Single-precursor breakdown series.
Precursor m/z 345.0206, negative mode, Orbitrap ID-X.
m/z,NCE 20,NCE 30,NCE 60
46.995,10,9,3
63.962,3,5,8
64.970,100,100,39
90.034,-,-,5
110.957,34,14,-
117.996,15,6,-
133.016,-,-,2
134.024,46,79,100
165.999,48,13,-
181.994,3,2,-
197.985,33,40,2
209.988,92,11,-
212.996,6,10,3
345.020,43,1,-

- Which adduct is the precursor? [M-H]-
- Formula: C12H14N2O6S2
- Which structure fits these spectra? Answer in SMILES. c1c(S(=O)(=O)NC(CCSC)C(=O)O)ccc2[nH]c(=O)oc12
